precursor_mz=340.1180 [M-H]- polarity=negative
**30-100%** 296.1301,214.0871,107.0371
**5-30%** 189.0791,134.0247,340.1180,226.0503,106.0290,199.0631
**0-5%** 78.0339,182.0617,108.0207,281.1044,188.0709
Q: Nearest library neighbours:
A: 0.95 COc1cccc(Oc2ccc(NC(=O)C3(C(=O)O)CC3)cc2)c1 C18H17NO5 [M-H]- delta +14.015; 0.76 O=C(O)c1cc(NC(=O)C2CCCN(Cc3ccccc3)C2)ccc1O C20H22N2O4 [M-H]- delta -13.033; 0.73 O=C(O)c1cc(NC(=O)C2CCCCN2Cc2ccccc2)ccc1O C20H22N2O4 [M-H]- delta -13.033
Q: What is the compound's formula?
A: C19H19NO5
Q: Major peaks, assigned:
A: 296.1301 C18H18NO3-; 226.0503 C13H8NO3-; 214.0871 C13H12NO2-; 134.0247 C7H4NO2-; 106.0290 C6H4NO-
Q: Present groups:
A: carboxylic acid; amide; methoxy; benzene ring
Q: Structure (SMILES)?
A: COc1ccccc1Oc1ccc(NC(=O)C2(C(=O)O)CC2C)cc1
Q: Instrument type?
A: Bruker timsTOF Pro 2
Q: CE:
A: 20/40/60 eV combined
Q: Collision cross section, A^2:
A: 202.6
